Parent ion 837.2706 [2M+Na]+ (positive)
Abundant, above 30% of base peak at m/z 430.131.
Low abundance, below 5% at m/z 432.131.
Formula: C20H25NO6S
Fragments: 430.131 C20H25NNaO6S+
Instrument: Bruker timsTOF Pro 2
Collision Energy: 40 eV
Ccs: 277.5
